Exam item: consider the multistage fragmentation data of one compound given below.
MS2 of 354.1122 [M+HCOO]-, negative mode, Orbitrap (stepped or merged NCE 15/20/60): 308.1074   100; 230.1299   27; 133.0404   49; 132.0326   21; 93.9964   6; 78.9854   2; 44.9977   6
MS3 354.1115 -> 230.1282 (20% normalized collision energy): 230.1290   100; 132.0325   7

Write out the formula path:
C15H20N3O5S- -(C2H4O4S)-> C13H16N3O-
Which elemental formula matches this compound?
C14H19N3O3S
Structure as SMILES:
CS(=O)(=O)N1CCC(CNc2nc3ccccc3o2)CC1
